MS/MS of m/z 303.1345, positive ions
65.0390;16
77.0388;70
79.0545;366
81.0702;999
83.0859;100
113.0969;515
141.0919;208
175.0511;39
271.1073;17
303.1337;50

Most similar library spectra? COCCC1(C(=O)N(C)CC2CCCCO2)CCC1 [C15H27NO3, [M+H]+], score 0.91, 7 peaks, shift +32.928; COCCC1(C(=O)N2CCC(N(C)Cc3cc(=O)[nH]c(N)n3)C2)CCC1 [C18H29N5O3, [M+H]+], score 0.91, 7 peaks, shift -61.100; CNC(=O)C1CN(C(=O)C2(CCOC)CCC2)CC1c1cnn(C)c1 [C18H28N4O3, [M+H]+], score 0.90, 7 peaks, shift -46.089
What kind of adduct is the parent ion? [M+H]+
Predicted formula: C16H18N2O4
Are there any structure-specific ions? 77.0388 = phenyl
Structure, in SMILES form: COCCC1(c2nc(-c3ccc4c(c3)OCO4)no2)CCC1
Instrument: Bruker timsTOF Pro 2
Which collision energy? 20/40/60 eV combined
Collision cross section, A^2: 167.5
